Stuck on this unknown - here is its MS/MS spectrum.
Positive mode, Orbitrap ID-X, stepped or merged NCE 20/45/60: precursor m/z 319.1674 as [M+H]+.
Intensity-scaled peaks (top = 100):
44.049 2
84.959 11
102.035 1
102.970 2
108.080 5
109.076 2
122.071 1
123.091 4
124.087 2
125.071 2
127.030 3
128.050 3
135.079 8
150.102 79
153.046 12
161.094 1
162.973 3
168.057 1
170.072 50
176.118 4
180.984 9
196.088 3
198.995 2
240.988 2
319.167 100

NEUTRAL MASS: 318.1604
PRECURSOR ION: C15H20FN6O+
FRAGMENTS: 196.088 C9H11FN3O+, 176.118 C10H14N3+, 170.072 C7H9FN3O+, 153.046 C7H6FN2O+, 150.102 C8H12N3+, 127.030 C5H4FN2O+
FORMULA: C15H19FN6O
RDBE: 9
GROUPS: aniline nitrogen; piperazine; pyrimidine; aryl fluoride
SMILES: CCc1cnc(N2CCN(c3nc(C)c(F)c(=O)[nH]3)CC2)nc1
NAME: 2-[4-(5-ethylpyrimidin-2-yl)piperazin-1-yl]-5-fluoro-6-methyl-3,4-dihydropyrimidin-4-one
